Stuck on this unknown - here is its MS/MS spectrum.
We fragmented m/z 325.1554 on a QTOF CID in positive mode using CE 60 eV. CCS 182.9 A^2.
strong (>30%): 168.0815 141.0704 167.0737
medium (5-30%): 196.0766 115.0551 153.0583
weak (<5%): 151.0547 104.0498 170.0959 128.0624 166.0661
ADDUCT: [M+H]+
FORMULA: C19H20N2O3
SMILES: Cc1nc(-c2ccccc2)ccc1C(=O)NC1(CC(=O)O)CCC1
NAME: 2-[1-(2-methyl-6-phenylpyridine-3-amido)cyclobutyl]acetic acid
